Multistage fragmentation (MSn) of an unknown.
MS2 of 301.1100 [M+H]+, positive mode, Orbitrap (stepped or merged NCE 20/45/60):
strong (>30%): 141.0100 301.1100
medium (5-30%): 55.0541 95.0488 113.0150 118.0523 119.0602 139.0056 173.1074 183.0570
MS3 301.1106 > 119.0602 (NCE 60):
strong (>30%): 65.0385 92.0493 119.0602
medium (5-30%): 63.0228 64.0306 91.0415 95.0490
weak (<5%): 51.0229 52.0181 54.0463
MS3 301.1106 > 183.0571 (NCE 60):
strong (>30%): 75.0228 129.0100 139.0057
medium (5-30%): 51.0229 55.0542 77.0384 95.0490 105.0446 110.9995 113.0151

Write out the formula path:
C17H18ClN2O+ -(C10H11ClO)-> C7H7N2+
C17H18ClN2O+ -(C7H6N2)-> C10H12ClO+
Give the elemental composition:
C17H17ClN2O
Structural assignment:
Clc1ccc(OCCCCn2cnc3ccccc32)cc1
